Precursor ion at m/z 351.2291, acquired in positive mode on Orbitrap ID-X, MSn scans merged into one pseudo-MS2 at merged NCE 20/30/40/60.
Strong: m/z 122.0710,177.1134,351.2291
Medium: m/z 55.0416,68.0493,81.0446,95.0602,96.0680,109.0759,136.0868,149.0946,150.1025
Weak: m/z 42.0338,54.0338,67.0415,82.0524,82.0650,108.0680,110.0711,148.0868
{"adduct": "[M+H]+", "neutral_mass": "350.2219", "precursor_ion": "C20H27N6+", "fragments": "177.1134 C9H13N4+; 149.0946 C8H11N3+; 122.0710 C6H8N3+", "formula": "C20H26N6", "rdbe": "11", "groups": "tertiary amine; benzene ring; imidazole", "smiles": "CC(C)(C)c1nc2ccccc2n1C1CN(Cc2nnc3n2CCC3)C1", "name": "2-tert-butyl-1-[1-({5H,6H,7H-pyrrolo[2,1-c][1,2,4]triazol-3-yl}methyl)azetidin-3-yl]-1H-1,3-benzodiazole"}
